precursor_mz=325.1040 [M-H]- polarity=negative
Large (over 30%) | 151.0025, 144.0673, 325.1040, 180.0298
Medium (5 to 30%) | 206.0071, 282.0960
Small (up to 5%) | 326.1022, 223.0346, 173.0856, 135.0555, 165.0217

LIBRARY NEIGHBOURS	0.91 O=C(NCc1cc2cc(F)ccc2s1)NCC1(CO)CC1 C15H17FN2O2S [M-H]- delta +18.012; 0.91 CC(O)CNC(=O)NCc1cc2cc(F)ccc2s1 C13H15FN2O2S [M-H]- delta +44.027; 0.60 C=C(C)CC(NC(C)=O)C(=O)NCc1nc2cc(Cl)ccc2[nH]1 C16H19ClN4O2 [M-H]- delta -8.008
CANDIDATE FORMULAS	C13H24FO4PS (-1.3 ppm), C13H13F3N6O (+3.0 ppm), C15H19FN2O3S (+3.8 ppm), C16H12F2N6 (+6.5 ppm), C10H17F3N6OS (-7.3 ppm); 66 CHNOPSFCl formulas within 10 ppm
FORMULA	C15H19FN2O3S
FRAGMENTS	180.0298 C9H7FNS-, 151.0025 C8H4FS-, 144.0673 C6H10NO3-
RDBE	7
SMILES	COCCC(CO)NC(=O)NCc1cc2cc(F)ccc2s1
INSTRUMENT	Bruker timsTOF Pro 2
COLLISION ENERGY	stepped 20/40/60 eV
CCS	178.9
